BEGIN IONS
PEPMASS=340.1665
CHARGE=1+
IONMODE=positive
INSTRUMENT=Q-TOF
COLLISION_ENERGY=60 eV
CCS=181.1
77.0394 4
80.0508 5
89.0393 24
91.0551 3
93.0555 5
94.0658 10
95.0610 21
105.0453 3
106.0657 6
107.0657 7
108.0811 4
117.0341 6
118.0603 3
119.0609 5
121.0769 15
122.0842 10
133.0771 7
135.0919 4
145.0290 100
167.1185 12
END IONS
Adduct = [M+H]+
Formula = C19H21N3O3
Smiles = Cn1nccc1C1OCCCC1CNC(=O)c1coc2ccccc12
